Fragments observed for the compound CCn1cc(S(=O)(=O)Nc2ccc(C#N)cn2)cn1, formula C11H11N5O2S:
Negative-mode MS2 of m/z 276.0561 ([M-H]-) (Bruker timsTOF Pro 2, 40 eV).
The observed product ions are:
ProductMz | 276.0557 | 260.0248 | 248.0241 | 196.0632 | 167.0362 | 156.0445 | 129.0333 | 118.0412 | 116.0253 | 95.0614 | 91.0302 | 89.0146 | 77.9658
Rel. Int. | 0.05 | 0.03 | 0.09 | 0.03 | 0.02 | 0.04 | 0.09 | 0.40 | 1.00 | 0.04 | 0.10 | 0.04 | 0.04
label | C11H10N5O2S- | C10H6N5O2S- | C9H6N5O2S- | - | - | - | - | C6H4N3- | C6H2N3- | C5H7N2- | C5H3N2- | C5HN2- | NO2S-
Ion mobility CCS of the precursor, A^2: 161.5
